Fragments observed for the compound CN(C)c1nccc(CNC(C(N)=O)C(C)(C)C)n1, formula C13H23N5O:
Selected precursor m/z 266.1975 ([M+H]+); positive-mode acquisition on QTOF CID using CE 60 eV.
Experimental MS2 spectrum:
-----
137.095(57)
136.087(15) = C7H10N3+
124.087(34) = C6H10N3+
122.072(100) = C6H8N3+
108.068(17) = C6H8N2+
94.053(88) = C5H6N2+
93.045(67) = C5H5N2+
81.045(17) = C4H5N2+
-----
